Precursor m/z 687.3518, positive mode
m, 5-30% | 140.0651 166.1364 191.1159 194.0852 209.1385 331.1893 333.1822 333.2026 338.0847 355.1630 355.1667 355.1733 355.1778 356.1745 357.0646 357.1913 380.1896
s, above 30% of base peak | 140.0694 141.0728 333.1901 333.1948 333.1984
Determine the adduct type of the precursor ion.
[2M+Na]+
Give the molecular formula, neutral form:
C15H23F3N4O
Anyone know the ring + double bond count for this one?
5
In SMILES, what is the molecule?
Cc1n[nH]cc1C1CCN(C(=O)C(C)N(C)CC(F)(F)F)CC1
Title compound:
2-[methyl(2,2,2-trifluoroethyl)amino]-1-[4-(3-methyl-1H-pyrazol-4-yl)piperidin-1-yl]propan-1-one
Instrument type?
Bruker timsTOF Pro 2
Which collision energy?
20/40/60 eV combined
CCS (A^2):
257.5
